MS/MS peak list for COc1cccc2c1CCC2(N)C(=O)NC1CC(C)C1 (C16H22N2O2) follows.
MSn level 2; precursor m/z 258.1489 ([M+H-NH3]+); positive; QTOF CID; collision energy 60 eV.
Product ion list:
+++ (>30%) | 115.0550
++ (5-30%) | 89.0394	91.0551	102.0469	131.0498	132.0571
+ (<5%) | 77.0401	103.0549	104.0508	104.0624	107.0495	146.0602	147.0687
CCS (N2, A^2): 163.8
